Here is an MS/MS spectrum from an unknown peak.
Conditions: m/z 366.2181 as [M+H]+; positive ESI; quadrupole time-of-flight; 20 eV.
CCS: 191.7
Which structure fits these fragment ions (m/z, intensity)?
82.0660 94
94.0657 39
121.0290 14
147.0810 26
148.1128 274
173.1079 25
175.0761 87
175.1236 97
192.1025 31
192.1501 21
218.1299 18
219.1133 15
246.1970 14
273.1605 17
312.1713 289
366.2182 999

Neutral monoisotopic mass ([M+H]+): 366.2181 - 1.0073 = 365.2108 Da
35 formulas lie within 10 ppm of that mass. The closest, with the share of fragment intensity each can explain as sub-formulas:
C15H27N9S -0.5 ppm, 87%
C22H27N3O2 +1.4 ppm, 91%
C17H28ClN7 +3.7 ppm, 82%
C15H24FN9O +5.6 ppm, 79%
Top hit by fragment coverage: C22H27N3O2 [+1.4 ppm, RDBE 11]
Peak-by-peak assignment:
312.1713 C18H22N3O2+, loss of C4H6
175.1236 C11H15N2+, loss of C11H13NO2
175.0761 C11H11O2+, loss of C11H17N3
148.1128 C10H14N+, loss of C12H14N2O2
82.0660 C5H8N+, loss of C17H20N2O2
Record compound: 2-(cyclopropylmethoxy)-N-{1-[(pyridin-3-yl)methyl]piperidin-4-yl}benzamide [C22H27N3O2] O=C(NC1CCN(Cc2cccnc2)CC1)c1ccccc1OCC1CC1
Closely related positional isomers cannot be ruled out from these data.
